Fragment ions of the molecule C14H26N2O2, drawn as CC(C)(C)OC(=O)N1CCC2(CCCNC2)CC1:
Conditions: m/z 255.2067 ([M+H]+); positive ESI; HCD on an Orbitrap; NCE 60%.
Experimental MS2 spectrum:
155.1541 (100%) <C9H19N2+>,
138.1276 (47%) <C9H16N+>,
199.1440 (19%) <C10H19N2O2+>,
109.1010 (10%) <C8H13+>,
44.0495 (10%) <C2H6N+>,
67.0541 (10%) <C5H7+>,
124.1119 (9%) <C8H14N+>,
110.0963 (7%) <C7H12N+>,
95.0854 (5%) <C7H11+>,
126.1275 (5%) <C8H16N+>,
56.0494 (5%) <C3H6N+>,
93.0697 (5%) <C7H9+>,
79.0541 (4%) <C6H7+>,
70.0650 (4%) <C4H8N+>,
96.0806 (4%) <C6H10N+>,
57.0698 (3%) <C4H9+>
